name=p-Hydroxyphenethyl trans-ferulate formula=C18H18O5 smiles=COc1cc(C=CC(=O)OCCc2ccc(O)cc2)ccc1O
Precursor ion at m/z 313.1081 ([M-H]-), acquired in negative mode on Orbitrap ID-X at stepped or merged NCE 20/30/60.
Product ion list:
>30%: 193.050 [C10H9O4-], 134.037 [C8H6O2-]. 5-30%: 313.107 [C18H17O5-], 133.029 [C8H5O2-], 135.045 [C8H7O2-], 149.061 [C9H9O2-], 117.034 [C8H5O-], 179.035 [C9H7O4-].
